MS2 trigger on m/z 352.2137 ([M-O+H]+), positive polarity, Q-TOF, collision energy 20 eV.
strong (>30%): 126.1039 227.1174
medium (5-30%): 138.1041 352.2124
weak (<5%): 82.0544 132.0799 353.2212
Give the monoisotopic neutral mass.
367.2008
Formulas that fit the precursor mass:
C20H25N5O2 (+1.4 ppm), C19H30ClN3O2 (-3.6 ppm), C15H25F4N5O (+4.9 ppm), C17H29N5O2S (-7.8 ppm), C25H25N3 (-9.6 ppm); 35 CHNOPSFCl formulas within 10 ppm
Identify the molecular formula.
C20H25N5O2
What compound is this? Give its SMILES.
COc1cc(C)nc(N2CCN(C3CCN(c4ccccc4)C3=O)CC2)n1
What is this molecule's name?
3-[4-(4-methoxy-6-methylpyrimidin-2-yl)piperazin-1-yl]-1-phenylpyrrolidin-2-one
